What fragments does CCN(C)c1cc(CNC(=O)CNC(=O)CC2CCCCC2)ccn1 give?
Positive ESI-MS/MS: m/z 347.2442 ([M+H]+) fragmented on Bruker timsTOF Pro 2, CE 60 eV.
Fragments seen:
122.0847	49	C7H10N2+
135.0922	40	C8H11N2+
136.0893	90	C7H10N3+
149.1079	78	C9H13N2+
150.1136	100
163.1238	44	C10H15N2+
164.1196	62	C9H14N3+
166.1348	65	C9H16N3+
CCS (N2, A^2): 188.9
